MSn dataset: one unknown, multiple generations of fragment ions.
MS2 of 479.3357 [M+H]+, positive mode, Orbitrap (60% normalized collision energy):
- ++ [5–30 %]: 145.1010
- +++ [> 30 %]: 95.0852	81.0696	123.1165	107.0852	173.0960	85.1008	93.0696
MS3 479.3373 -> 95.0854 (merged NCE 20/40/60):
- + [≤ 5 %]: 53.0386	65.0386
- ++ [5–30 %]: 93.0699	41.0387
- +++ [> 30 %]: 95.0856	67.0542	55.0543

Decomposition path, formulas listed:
C28H47O6+ -(C21H36O6)-> C7H11+
{"formula": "C28H46O6", "class": "Bile acids, alcohols and derivatives", "smiles": "CC(C)C(C)CC(O)C(C)(O)C1CCC2(O)C3=CC(=O)C4CC(O)C(O)CC4(C)C3CCC12C"}
